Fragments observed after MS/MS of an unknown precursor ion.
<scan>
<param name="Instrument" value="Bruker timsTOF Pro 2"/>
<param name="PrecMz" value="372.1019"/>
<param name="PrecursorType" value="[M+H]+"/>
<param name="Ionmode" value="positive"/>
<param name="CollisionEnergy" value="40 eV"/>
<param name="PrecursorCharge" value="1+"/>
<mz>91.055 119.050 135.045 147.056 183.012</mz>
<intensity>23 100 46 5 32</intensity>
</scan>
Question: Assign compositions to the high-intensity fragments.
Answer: 183.012 C8H7O3S+, 119.050 C8H7O+, 91.055 C7H7+
Question: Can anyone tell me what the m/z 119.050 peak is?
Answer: C8H7O+
Question: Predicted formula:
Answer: C18H17N3O4S
Question: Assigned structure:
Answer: Cc1ccc(-c2nnc(NS(=O)(=O)c3ccc4c(c3)CCO4)o2)c(C)c1
